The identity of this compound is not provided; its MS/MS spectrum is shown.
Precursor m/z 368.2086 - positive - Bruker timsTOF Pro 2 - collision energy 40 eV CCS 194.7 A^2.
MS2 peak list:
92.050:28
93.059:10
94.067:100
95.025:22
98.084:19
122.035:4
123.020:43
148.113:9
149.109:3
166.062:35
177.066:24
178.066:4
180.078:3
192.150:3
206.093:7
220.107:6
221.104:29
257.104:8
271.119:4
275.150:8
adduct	[M+H]+
neutral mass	367.2008
formula	C20H25N5O2
groups	amide, tertiary amine, pyridine, piperazine
smiles	CC1CN(Cc2cccnc2)CCN1C(=O)c1cnc(OCC2CC2)cn1
